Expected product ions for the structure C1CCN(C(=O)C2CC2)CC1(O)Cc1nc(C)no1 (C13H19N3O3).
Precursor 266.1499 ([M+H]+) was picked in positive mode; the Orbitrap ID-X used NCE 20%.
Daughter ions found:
**over 30%** 180.113	248.140
**5 to 30%** 266.150	198.124	69.034	96.081
